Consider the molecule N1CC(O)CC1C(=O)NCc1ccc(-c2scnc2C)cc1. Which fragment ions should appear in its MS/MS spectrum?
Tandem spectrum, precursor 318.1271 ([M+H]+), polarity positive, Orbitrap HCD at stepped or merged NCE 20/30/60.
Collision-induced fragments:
small peaks, <5%: 58.065 [C3H8N+] | mid-size peaks, 5-30%: 68.049 [C4H6N+] / 128.062 / 161.042 / 205.079 [C11H13N2S+] | big peaks, >30%: 86.060 [C4H8NO+] / 188.053 [C11H10NS+] / 318.127 [C16H20N3O2S+]
